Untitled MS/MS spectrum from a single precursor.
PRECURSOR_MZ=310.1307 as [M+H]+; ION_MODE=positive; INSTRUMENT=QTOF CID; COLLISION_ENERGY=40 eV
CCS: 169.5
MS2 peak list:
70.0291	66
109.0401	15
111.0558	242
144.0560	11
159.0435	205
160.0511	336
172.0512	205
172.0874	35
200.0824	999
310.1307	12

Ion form [M+H]+; neutral M computed as 310.1307 - 1.0073 = 309.1234.
formula_candidates=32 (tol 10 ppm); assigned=C16H15N5O2; error=+2.7 ppm; rdbe=12
Interpretation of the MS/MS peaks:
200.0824 C11H10N3O+, loss of C5H6N2O
172.0874 C10H10N3+, loss of C6H6N2O2
172.0512 C9H6N3O+, loss of C7H10N2O
160.0511 C8H6N3O+, loss of C8H10N2O
111.0558 C5H7N2O+, loss of C11H9N3O
Q: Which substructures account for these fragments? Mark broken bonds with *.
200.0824 *C(=O)Nc1nc2ccccc2n1C1CC1
172.0874 *Nc1nc2ccccc2n1C1CC1
160.0511 *C(=O)Nc1nc2ccccc2n1*
111.0558 *c1cc(OC)ncn1
Our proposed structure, COc1cc(C(=O)Nc2nc3ccccc3n2C2CC2)ncn1, matches the formula C16H15N5O2.
